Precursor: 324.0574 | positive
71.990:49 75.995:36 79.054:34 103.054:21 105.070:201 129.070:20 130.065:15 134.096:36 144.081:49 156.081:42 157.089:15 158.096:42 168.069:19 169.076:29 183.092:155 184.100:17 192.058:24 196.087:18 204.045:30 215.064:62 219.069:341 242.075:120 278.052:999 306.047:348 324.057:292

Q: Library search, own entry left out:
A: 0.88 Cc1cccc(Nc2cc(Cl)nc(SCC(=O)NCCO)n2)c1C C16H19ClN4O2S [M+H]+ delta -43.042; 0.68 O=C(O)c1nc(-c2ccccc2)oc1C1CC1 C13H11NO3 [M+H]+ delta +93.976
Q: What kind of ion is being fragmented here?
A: [M+H]+
Q: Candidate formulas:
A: C12H8ClF2N7 (+1.1 ppm), C14H14ClN3O2S (+1.9 ppm), C10H4F3N9O (+3.2 ppm); 45 CHNOPSFCl formulas within 5 ppm
Q: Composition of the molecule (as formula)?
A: C14H14ClN3O2S
Q: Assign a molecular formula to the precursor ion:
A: C14H15ClN3O2S+
Q: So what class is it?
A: Organosulfur compounds > Thioethers > Aryl thioethers
Q: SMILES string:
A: Cc1cccc(Nc2cc(Cl)nc(SCC(=O)O)n2)c1C
Q: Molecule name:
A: Pirinixic acid
Q: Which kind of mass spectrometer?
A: Orbitrap ID-X
Q: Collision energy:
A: stepped or merged NCE 20/30/60
